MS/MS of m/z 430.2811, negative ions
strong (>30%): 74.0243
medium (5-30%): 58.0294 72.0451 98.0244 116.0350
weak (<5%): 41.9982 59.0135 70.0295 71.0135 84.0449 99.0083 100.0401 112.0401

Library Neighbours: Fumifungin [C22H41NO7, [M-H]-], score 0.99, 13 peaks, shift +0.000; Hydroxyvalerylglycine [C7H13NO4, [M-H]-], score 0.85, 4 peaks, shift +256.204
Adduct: [M-H]-
Formula: C22H41NO7
Precursor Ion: C22H40NO7-
Fragments: 116.0350 C4H6NO3-, 98.0244 C4H4NO2-, 74.0243 C2H4NO2-
Class: Lipids and lipid-like molecules > Sphingolipids > Ceramides
Groups: carboxylic acid; amide; alcohol
Smiles: C(C=CC(O)C(O)C(O)C(NC(C)=O)C(=O)O)CCCCCC(O)CCCCCC
Name: Sphingofungin D
Reported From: Aspergillus fumigatus
Instrument: Orbitrap ID-X
Collision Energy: NCE 60
